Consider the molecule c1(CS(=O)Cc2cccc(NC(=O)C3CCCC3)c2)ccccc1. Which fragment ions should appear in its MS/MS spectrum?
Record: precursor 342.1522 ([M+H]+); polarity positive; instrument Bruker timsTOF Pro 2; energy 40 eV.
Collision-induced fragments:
91.0546(0.502) [C7H7+] 105.0702(0.157) 106.0657(0.519) [C7H8N+] 134.0606(0.163) [C8H8NO+] 159.1163(0.177) 174.1283(0.183) [C12H16N+] 196.1125(0.196) 202.1233(1.000) [C13H16NO+]
